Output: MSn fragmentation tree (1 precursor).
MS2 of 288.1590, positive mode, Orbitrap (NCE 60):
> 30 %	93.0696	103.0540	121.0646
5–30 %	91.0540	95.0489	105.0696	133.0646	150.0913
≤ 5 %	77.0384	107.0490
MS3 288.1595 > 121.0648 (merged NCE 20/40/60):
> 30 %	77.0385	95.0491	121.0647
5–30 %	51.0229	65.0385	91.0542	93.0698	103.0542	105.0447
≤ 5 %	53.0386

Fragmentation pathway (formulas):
C17H22NO3+ -(C9H13NO2)-> C8H9O+
1. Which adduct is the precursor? [M+H]+
2. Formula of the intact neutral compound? C17H21NO3
3. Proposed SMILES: CC(NCCc1ccc(O)cc1)C(O)c1ccc(O)cc1
4. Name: ritodrine
